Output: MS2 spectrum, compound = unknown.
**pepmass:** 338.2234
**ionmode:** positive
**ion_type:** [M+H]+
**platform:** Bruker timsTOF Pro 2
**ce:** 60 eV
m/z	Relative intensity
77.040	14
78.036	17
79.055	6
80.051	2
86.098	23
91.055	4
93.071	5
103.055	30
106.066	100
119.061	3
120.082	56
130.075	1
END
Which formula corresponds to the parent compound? C21H27N3O. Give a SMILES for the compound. CC(NC(Cc1ccccc1)C(=O)N1CCCCC1)c1cccnc1.
